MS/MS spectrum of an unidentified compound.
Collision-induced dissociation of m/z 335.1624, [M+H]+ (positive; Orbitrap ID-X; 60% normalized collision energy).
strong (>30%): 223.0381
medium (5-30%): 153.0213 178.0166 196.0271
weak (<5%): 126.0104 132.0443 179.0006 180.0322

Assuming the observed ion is [M+H]+, M is 335.1624 - 1.0073 = 334.1551 Da.
Mass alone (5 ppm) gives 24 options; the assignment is C17H23ClN4O, error -2.7 ppm, RDBE 8.
Taking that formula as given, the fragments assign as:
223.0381 C9H8ClN4O+, loss of C8H16
180.0322 C8H7ClN3+, loss of C9H17NO
178.0166 C8H5ClN3+, loss of C9H19NO
Interpreted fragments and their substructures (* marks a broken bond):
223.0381 *NC(=O)c1cc(-n2cnnc2)ccc1Cl
180.0322 *c1cc(-n2cnnc2)ccc1Cl
178.0166 *c1cc(-n2cnnc2)ccc1Cl
Result: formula C17H23ClN4O, SMILES c1nncn1-c1ccc(Cl)c(C(=O)NC(C)(C)CC(C)(C)C)c1
